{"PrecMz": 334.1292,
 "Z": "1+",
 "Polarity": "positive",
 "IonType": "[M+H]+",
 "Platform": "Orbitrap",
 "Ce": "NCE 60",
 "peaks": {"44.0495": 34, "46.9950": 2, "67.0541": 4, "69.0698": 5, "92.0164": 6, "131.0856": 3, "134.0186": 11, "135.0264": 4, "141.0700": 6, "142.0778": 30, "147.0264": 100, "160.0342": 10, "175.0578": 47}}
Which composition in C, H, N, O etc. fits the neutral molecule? C18H23NOS2
Proposed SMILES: CC(Cc1csc2ccccc12)NC(=O)CSC1CCCC1
